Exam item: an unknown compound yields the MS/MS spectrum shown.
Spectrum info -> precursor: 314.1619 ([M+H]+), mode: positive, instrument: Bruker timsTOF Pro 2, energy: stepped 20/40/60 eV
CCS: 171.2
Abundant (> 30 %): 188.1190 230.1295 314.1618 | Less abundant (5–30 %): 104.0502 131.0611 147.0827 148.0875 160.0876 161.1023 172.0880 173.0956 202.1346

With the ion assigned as [M+H]+, the free molecule has mass 314.1619 - 1.0073 = 313.1546.
Against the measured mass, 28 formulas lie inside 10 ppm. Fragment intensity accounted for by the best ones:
C8H21ClFN9O +1.5 ppm, 80%
C16H19N5O2 +2.4 ppm, 100%
C11H20ClN9 +5.1 ppm, 87%
C11H17F2N9 -9.2 ppm, 97%
C9H24N5O5P +10.0 ppm, 80%
We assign C16H19N5O2, which fits the MS/MS peaks best (+2.4 ppm; RDBE = 10).
Can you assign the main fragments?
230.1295 C13H16N3O+, loss of C3H4N2O
188.1190 C11H14N3+, loss of C5H6N2O2
172.0880 C10H10N3+, loss of C6H10N2O2
160.0876 C9H10N3+, loss of C7H10N2O2
131.0611 C8H7N2+, loss of C8H13N3O2
Candidate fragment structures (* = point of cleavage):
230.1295 *C1CN(c2nc(C)cc(C)c2C#N)CC(C)O1
188.1190 *C(C)CN(*)c1nc(C)cc(C)c1C#N
172.0880 *CN(C*)c1nc(C)cc(C)c1C#N
131.0611 *c1nc(C)cc(C)c1C#N
So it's Cc1cc(C)c(C#N)c(N2CC(C)OC(c3nnc(C)o3)C2)n1, which fits C16H19N5O2.
